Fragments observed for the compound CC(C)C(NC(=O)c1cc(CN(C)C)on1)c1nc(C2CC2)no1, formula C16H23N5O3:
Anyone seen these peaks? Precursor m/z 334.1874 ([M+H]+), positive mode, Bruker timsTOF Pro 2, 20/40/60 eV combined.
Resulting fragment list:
    127.0869;100%
    334.1878;34%
    109.0400;16%
    180.1138;7%
    87.0685;6%
    208.1084;6%
    224.1399;5%
    165.1032;4%
    169.1336;4%
    98.0606;4%
    83.0609;3%
